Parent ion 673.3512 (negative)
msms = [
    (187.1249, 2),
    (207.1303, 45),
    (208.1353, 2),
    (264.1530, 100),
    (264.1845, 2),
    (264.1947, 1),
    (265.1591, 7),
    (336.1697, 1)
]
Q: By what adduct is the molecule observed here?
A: [2M-H]-
Q: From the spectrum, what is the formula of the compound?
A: C17H24FN3O3
Q: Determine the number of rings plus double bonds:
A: 7
Q: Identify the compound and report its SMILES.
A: N1(CC)CCN(c2ccc(C(=O)N(C)CCC(=O)O)cc2F)CC1
Q: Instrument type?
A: Bruker timsTOF Pro 2
Q: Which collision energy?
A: 60 eV
Q: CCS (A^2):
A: 257.5
